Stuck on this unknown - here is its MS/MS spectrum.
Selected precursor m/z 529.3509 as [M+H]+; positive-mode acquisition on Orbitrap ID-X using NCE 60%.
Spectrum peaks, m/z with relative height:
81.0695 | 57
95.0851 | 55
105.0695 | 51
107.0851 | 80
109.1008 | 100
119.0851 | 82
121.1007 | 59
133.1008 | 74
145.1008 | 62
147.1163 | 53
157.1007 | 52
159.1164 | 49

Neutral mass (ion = [M+H]+): 529.3509 - 1.0073 = 528.3436 Da.
Accurate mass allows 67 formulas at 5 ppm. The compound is C32H48O6 (-2.8 ppm, 9 rings plus double bonds).
Assigned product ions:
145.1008 C11H13+, loss of C21H36O6
133.1008 C10H13+, loss of C22H36O6
119.0851 C9H11+, loss of C23H38O6
109.1008 C8H13+, loss of C24H36O6
107.0851 C8H11+, loss of C24H38O6
The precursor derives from Alisol C monoacetate (C32H48O6), SMILES CC(=O)OC(CC(C)C1=C2CC(O)C3C4(C)CCC(=O)C(C)(C)C4CCC3(C)C2(C)CC1=O)C1OC1(C)C.
Is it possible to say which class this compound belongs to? Lipids and lipid-like molecules > Prenol lipids
Natural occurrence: Alisma plantago-aquatica
